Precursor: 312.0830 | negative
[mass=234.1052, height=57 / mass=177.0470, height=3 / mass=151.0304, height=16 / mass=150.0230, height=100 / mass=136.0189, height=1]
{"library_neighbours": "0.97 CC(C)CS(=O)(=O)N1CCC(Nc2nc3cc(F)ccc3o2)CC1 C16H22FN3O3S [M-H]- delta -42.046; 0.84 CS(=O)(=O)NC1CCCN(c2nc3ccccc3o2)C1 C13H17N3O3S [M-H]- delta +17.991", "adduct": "[M-H]-", "formula": "C13H16FN3O3S", "fragments": "234.1052 C12H13FN3O-; 177.0470 C9H6FN2O-", "smiles": "CS(=O)(=O)N1CCC(Nc2nc3cc(F)ccc3o2)CC1", "name": "5-fluoro-N-(1-methanesulfonylpiperidin-4-yl)-1,3-benzoxazol-2-amine", "instrument": "Bruker timsTOF Pro 2", "collision_energy": "40 eV", "ccs": "172.3"}
